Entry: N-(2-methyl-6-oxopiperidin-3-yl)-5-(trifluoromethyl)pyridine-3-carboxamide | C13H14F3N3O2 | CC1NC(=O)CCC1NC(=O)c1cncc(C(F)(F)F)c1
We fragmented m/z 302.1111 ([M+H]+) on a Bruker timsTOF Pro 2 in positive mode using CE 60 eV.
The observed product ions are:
174.0164	60	C7H3F3NO+
146.0214	999	C6H3F3N+
126.0152	520	C6H2F2N+
119.0109	84
99.0043	31
96.0248	20
75.0046	82
68.9948	29	CF3+
Collision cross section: 172.9
